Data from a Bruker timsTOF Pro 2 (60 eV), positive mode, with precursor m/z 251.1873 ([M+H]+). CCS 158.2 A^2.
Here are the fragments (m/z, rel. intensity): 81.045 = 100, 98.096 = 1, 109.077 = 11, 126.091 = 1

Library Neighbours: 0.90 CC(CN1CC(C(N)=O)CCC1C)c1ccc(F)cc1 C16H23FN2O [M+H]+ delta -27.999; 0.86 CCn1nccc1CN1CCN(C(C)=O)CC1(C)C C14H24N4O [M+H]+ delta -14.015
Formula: C13H22N4O
Precursor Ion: C13H23N4O+
Fragments: 109.077 C6H9N2+, 81.045 C4H5N2+
Rdbe: 5
Smiles: CCn1nccc1CNC(C)CN1CCCC1=O
